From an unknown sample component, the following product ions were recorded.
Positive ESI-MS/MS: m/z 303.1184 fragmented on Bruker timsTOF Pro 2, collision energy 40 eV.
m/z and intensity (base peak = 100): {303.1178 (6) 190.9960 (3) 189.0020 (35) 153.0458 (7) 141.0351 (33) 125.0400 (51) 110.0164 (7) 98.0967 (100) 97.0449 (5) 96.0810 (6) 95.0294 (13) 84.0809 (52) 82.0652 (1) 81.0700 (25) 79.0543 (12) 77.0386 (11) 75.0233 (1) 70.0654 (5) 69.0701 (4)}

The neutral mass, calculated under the [M+H]+ assumption, is 303.1184 - 1.0073 = 302.1111 Da.
Searched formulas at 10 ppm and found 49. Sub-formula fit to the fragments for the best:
C13H19FN2O3S +3.6 ppm, 99%
C9H18N8S2 +5.1 ppm, 91%
C16H18N2O2S +7.4 ppm, 96%
The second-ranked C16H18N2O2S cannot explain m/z 95.0294, whereas C13H19FN2O3S assigns it as C6H4F+.
Fragments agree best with C13H19FN2O3S, which has 5 rings plus double bonds and a +3.6 ppm error.
MS2 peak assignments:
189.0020 C7H6FO3S+, loss of C6H14N2
125.0400 C7H6FO+, loss of C6H14N2O2S
98.0967 C6H12N+, loss of C7H8FNO3S
84.0809 C5H10N+, loss of C8H10FNO3S; tetrahydropyridinium (piperidine type)
81.0700 C6H9+, loss of C7H11FN2O3S
Annotated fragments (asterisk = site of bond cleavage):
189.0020 *S(=O)(=O)c1ccc(OC)c(F)c1
125.0400 *c1ccc(OC)c(F)c1
98.0967 *CC1CCCCN1
84.0809 *C1CCCCN1
Structure: COc1ccc(S(=O)(=O)NCC2CCCCN2)cc1F (C13H19FN2O3S).
